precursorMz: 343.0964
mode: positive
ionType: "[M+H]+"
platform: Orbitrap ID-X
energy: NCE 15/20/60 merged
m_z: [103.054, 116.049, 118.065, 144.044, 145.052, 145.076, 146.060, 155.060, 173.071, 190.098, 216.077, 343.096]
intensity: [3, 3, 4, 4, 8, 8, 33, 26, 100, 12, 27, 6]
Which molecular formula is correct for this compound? C17H15ClN4O2. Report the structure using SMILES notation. Cn1nc(CNC(=O)Nc2ccccc2Cl)c2ccccc2c1=O.
